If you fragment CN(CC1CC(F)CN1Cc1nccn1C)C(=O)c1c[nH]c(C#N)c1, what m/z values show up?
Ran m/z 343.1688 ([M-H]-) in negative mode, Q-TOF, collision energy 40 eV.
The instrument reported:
{"m_z": [90.0218, 104.0372, 118.0172, 146.0357, 148.0516, 160.0519, 162.0656, 247.0991, 323.1614, 343.1682], "intensity": [29, 5, 71, 9, 4, 100, 3, 2, 7, 37]}
Collision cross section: 191.3
